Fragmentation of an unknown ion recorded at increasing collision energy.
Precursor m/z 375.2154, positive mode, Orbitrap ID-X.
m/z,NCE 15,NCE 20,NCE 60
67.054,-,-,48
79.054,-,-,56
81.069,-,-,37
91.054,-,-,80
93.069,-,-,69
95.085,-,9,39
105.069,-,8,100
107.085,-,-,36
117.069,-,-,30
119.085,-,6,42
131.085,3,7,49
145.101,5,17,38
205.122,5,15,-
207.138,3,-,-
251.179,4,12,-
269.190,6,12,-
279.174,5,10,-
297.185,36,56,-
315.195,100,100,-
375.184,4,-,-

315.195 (C20H27O3+) is most intense at low collision energy but is overtaken by 105.069 (C8H9+) at high collision energy.
1. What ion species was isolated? [M+H-H2O]+
2. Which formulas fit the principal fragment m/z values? 315.195 C20H27O3+, 297.185 C20H25O2+, 269.190 C19H25O+, 251.179 C19H23+, 205.122 C13H17O2+, 145.101 C11H13+, 131.085 C10H11+, 119.085 C9H11+
3. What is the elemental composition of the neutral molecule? C22H32O6
4. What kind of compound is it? Prenol lipids
5. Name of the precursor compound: Blinin
6. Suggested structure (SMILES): CC(=O)OCC12CCC(C)C(C)(CCC3=CC(=O)OC3)C1CC(O)C=C2CO
